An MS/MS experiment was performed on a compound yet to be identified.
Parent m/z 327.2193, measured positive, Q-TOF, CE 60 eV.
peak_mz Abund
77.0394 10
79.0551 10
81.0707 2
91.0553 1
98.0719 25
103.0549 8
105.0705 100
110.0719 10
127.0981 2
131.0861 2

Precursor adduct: [M+H]+. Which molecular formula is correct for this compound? C19H26N4O. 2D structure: Cc1ccccc1C1(C(=O)NCc2nnc(C)n2C)CCCCC1.
